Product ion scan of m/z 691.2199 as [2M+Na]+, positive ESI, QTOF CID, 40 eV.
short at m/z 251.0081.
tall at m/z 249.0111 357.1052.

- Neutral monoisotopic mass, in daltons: 334.1151
- Anyone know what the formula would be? C17H19FN2O2S
- Which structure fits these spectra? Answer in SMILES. O=S(=O)(c1c[nH]c2cccc(F)c12)N1CC2(CCC2)C1C1CC1
